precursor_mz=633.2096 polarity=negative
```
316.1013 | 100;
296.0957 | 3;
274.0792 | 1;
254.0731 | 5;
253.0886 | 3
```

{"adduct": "[2M-H]-", "formula": "C15H13F2N5O", "fragments": "316.1013 C15H12F2N5O-", "smiles": "N#Cc1cc(F)c(N2CCC(c3cc(O)nc(N)n3)C2)c(F)c1", "instrument": "Bruker timsTOF Pro 2", "collision_energy": "40 eV", "ccs": "269.8"}
